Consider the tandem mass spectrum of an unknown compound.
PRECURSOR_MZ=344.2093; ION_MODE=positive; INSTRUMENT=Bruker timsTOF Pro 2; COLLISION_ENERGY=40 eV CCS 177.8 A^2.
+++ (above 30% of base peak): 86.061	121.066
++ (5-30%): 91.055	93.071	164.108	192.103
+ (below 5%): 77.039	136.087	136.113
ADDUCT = [M+H]+
FORMULA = C18H25N5O2
SMILES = Cc1nnc2n1CC(NCc1ccccc1OCC(=O)N(C)C)CC2
